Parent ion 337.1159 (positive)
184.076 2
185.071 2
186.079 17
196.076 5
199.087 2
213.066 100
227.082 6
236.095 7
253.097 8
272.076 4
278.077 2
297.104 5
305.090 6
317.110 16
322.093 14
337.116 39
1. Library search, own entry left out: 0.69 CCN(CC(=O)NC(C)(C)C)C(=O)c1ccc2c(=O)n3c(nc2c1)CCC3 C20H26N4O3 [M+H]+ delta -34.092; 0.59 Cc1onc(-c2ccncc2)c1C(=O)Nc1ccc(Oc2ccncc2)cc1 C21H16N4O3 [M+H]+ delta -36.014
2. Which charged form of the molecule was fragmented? [M+H]+
3. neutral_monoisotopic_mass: 336.1086
4. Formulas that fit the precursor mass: C17H15F3N2O2 (+0.2 ppm), C10H23F2N2O4PS (+0.6 ppm), C8H22Cl2N6O4 (+2.0 ppm), C12H18F6N2S (-2.6 ppm), C20H17FN2S (-3.0 ppm); 43 CHNOPSFCl formulas within 5 ppm
5. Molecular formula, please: C17H15F3N2O2
6. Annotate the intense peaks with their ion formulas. 317.110 C17H15F2N2O2+; 213.066 C12H9N2O2+; 186.079 C11H10N2O+
7. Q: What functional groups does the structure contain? amide, methoxy, benzene ring, pyridine, trifluoromethyl
8. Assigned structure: COc1ccc(-c2cccnc2)cc1NC(=O)C1(C(F)(F)F)CC1
9. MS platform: Orbitrap ID-X
10. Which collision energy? 45% (normalized)
